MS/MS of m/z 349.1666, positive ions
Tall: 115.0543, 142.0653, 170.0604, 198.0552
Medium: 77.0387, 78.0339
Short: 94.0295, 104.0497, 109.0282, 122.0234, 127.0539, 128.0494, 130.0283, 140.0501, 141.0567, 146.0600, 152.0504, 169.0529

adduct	[M+H]+
candidate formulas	C13H25F4N2O2P (+1.0 ppm), C20H20N4O2 (+2.0 ppm), C16H16N10 (+9.7 ppm); 63 CHNOPSFCl formulas within 10 ppm
formula	C20H20N4O2
fragments	198.0552 C12H8NO2+, 170.0604 C11H8NO+, 146.0600 C9H8NO+, 142.0653 C10H8N+, 141.0567 C10H7N+, 140.0501 C10H6N+, 78.0339 C5H4N+, 77.0387 C6H5+
rdbe	13
smiles	C1CC(n2cccn2)CN(C(=O)c2cccnc2Oc2ccccc2)C1
instrument	Bruker timsTOF Pro 2
collision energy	60 eV
ccs	178.8
